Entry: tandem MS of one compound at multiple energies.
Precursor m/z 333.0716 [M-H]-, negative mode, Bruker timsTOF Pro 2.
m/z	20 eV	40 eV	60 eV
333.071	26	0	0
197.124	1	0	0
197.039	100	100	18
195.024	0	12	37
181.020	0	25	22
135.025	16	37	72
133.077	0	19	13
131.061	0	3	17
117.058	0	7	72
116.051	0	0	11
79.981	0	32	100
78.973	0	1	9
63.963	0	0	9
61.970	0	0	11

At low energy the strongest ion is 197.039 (C8H9N2O2S-), but at high energy 79.981 (H2NO2S-) outgrows it.
fragments	197.039 C8H9N2O2S-, 135.025 C8H4FO-, 117.058 C8H7N-, 116.051 C8H6N-, 79.981 H2NO2S-, 61.970 NOS-
formula	C16H15FN2O3S
smiles	NS(=O)(=O)c1ccc2c(c1)N(C(=O)Cc1ccccc1F)CC2
